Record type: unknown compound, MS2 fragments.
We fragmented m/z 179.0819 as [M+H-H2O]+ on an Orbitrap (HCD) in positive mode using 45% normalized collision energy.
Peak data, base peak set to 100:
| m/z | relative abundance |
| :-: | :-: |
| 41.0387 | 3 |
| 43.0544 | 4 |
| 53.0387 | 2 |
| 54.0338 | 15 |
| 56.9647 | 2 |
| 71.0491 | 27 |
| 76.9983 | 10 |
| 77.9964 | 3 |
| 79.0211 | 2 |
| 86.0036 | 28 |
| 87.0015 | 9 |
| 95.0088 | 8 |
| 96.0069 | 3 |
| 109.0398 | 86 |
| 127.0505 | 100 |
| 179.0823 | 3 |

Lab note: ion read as [M+H-H2O]+, so M = 179.0819 + 17.0033 = 196.0852 Da.
Considering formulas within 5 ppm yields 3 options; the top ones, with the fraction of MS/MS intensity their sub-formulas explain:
C9H12N2O3 +2.0 ppm, 79%
C6H13FN2O4 -3.8 ppm, 20%
In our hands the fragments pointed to C9H12N2O3: +2.0 ppm, RDBE 5.
MS2 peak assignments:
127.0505 C5H7N2O2+, loss of C4H4
109.0398 C5H5N2O+, loss of C4H6O
71.0491 C4H7O+, loss of C5H4N2O
43.0544 C3H7+, loss of C6H4N2O2
41.0387 C3H5+, loss of C6H6N2O2
Formula C9H12N2O3 - structure c1(C2CCCO2)cc(C(=O)O)nn1C.
